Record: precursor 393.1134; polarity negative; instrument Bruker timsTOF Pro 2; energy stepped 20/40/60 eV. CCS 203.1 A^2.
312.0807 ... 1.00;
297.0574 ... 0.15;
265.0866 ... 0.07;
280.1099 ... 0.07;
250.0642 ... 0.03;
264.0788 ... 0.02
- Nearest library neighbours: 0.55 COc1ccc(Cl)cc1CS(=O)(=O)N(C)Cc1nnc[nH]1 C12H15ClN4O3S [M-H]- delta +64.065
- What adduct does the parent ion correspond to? [M-H]-
- Candidate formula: C19H18N6O2S
- Give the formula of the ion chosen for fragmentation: C19H17N6O2S-
- Top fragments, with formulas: 312.0807 C16H14N3O2S-; 280.1099 C16H14N3O2-
- Compound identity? 3,4-bis(4-methoxyphenyl)-5-{[(1H-1,2,3-triazol-4-yl)methyl]sulfanyl}-4H-1,2,4-triazole
- Identify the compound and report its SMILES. n1nc(CSc2nnc(-c3ccc(OC)cc3)n2-c2ccc(OC)cc2)c[nH]1
